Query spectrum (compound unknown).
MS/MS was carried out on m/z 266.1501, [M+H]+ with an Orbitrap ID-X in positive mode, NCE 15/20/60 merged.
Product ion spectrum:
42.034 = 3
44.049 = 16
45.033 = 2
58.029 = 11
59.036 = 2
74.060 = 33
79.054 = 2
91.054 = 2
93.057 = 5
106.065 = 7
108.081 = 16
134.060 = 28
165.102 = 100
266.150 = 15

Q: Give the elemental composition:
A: C13H19N3O3
Q: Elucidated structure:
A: CNC(=O)c1ccc(NC(=O)C(N)COC)c(C)c1
